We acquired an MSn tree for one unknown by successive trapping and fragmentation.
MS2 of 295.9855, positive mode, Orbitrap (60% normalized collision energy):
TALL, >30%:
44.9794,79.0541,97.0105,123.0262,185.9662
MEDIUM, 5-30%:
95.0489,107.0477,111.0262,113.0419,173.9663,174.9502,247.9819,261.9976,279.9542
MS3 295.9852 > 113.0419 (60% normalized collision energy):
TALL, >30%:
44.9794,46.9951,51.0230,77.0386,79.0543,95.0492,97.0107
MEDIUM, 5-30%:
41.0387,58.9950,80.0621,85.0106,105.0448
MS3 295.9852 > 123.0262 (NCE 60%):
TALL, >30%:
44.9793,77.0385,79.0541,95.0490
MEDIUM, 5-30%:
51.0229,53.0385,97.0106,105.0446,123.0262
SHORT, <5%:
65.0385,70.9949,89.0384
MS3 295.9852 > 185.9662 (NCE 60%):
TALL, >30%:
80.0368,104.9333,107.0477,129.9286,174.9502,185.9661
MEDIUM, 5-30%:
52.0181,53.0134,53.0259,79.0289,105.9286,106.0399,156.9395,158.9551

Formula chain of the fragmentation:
C11H11BrN3S+ -(C5H2BrN3)-> C6H9S+
C11H11BrN3S+ -(C4H4BrN3)-> C7H7S+
C11H11BrN3S+ -(C6H6S)-> C5H5BrN3+
Anyone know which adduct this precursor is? [M+H-H2O]+
So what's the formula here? C11H12BrN3OS
Canonical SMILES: Cc1ccsc1C(O)CNc1ncc(Br)cn1
